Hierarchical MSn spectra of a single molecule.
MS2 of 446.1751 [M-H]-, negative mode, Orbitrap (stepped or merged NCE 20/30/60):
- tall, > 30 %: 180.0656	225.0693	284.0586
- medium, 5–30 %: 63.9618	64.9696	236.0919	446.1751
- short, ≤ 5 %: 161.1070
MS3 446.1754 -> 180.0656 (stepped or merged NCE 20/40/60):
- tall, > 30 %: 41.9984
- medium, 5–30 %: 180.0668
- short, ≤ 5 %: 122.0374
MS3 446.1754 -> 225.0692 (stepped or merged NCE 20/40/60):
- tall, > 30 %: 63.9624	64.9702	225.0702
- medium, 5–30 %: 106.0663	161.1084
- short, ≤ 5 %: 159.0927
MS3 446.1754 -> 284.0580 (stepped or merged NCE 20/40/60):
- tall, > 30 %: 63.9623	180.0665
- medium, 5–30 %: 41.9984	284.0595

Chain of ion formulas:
C22H28N3O5S- -(C13H18N2O2S)-> C9H10NO3-
C22H28N3O5S- -(C12H15NO3)-> C10H13N2O2S-
1. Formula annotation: C22H29N3O5S
2. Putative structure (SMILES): COc1cc(OC)cc(C(=O)NCCCS(=O)(=O)N2CCN(c3ccccc3)CC2)c1
